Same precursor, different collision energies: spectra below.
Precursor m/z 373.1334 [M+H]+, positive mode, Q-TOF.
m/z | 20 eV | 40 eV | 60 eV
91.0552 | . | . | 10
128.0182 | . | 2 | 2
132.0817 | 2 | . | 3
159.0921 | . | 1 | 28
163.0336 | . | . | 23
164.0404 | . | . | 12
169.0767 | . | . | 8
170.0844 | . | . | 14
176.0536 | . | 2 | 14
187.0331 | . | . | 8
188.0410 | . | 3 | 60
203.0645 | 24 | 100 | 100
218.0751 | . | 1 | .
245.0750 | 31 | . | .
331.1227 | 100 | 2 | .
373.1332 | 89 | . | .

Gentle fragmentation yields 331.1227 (C16H19N4O2S+) as the main ion, while stronger fragmentation makes 203.0645 (C11H11N2S+) the main ion.
Formula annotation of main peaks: 331.1227 C16H19N4O2S+; 245.0750 C13H13N2OS+; 203.0645 C11H11N2S+; 188.0410 C10H8N2S+. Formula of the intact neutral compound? C18H20N4O3S. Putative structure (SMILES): CC(=O)N(c1ccc(C)cc1)c1nc(Cn2c(C(C)C)noc2=O)cs1.
